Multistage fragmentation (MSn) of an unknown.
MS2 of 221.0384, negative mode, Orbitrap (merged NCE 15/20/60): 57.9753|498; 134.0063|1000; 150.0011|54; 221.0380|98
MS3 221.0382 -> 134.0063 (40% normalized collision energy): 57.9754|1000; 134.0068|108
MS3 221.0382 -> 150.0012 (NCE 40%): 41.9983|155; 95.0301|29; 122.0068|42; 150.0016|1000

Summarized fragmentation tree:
C10H9N2O2S- -(C3H5NO2)-> C7H4NS-
Ion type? [M-H]-. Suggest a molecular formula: C10H10N2O2S. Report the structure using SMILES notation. CN(CC(=O)O)c1nc2ccccc2s1.
